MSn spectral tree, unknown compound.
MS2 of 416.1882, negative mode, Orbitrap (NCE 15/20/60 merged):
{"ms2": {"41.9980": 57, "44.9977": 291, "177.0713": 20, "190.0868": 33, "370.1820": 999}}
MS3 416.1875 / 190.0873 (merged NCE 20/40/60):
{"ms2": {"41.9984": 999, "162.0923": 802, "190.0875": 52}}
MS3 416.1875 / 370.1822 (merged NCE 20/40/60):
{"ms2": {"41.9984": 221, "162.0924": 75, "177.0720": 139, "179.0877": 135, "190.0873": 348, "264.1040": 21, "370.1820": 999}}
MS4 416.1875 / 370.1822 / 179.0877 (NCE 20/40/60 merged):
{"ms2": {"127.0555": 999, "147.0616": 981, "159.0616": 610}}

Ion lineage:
C23H27FNO5-, minus C12H15FO3 gives C11H12NO2-
C23H27FNO5-, minus CH2O2 gives C22H25FNO3-, minus C11H13NO2 gives C11H12FO-
adduct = [M+HCOO]-
formula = C22H26FNO3
smiles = Cc1cc(C)cc(C(O)CNC(=O)C2(c3ccc(F)cc3)CCOCC2)c1
